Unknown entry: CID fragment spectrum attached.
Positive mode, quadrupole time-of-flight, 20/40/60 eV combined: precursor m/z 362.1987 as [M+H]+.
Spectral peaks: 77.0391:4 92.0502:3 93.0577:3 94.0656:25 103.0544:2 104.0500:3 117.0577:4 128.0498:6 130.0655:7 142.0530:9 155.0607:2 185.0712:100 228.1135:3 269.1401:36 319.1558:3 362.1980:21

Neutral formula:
C21H23N5O
Substructures:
amide, tertiary amine, benzene ring, pyridine, piperazine, pyrazole
Structure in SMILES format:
Cc1cn(-c2ccccc2)nc1C(=O)N1CCN(Cc2cccnc2)CC1
Name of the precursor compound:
1-(4-methyl-1-phenyl-1H-pyrazole-3-carbonyl)-4-[(pyridin-3-yl)methyl]piperazine
